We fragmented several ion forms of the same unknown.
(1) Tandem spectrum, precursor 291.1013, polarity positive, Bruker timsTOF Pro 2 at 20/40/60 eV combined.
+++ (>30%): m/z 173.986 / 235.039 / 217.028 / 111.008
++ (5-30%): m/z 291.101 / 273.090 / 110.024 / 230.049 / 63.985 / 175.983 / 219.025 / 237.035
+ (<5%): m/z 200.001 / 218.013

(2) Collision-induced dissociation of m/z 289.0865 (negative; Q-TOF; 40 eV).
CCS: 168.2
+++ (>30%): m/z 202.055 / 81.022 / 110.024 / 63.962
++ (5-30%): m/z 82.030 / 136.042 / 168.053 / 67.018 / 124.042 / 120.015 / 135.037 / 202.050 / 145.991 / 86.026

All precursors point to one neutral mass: 290.0940 from 291.1013 as [M+H]+; 290.0938 from 289.0865 as [M-H]-.
Formula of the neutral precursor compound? C11H18N2O5S
What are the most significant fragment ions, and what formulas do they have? from the [M-H]- precursor, 202.055 C8H12NO3S-, 110.024 C5H4NO2-, 82.030 C4H4NO-, 81.022 C4H3NO-, 63.962 O2S-
SMILES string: CC(C)(C)NS(=O)(=O)c1ccc(C(=O)NCCO)o1
